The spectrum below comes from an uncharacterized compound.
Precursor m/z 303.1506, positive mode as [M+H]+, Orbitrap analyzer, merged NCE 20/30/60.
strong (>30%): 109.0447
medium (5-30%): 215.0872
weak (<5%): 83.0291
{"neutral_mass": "302.1431", "fragments": "215.0872 C14H12FO+, 109.0447 C7H6F+", "formula": "C17H19FN2O2", "rdbe": "9", "smiles": "CC(NCc1ccc(OCc2cccc(F)c2)cc1)C(N)=O", "name": "Safinamide"}
